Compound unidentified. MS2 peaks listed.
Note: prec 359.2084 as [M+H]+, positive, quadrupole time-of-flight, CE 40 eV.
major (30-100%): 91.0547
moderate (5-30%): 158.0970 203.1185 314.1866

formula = C19H26N4O3
smiles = CN1CCN(C(=O)C2CCC(C(N)=O)N2Cc2ccccc2)CCC1=O
